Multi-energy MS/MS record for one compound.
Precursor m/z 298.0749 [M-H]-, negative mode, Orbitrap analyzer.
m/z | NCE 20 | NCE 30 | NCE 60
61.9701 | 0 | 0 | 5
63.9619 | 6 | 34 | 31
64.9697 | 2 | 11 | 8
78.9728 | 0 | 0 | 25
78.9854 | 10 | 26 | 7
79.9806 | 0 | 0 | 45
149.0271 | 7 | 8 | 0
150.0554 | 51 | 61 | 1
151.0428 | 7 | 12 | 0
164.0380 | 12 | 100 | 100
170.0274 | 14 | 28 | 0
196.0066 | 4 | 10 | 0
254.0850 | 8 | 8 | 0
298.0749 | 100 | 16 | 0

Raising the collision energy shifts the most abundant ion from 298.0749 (C13H16NO5S-) to 164.0380 (C5H10NO3S-).
FRAGMENTS: 170.0274 C7H8NO2S-, 164.0380 C5H10NO3S-, 151.0428 C5H11O3S-, 150.0554 C8H8NO2-, 79.9806 H2NO2S-, 78.9854 CH3O2S-, 78.9728 HNO2S-, 64.9697 HO2S-
FORMULA: C13H17NO5S
SMILES: O=C(O)c1cccc(CNS(=O)(=O)CC2CCCO2)c1
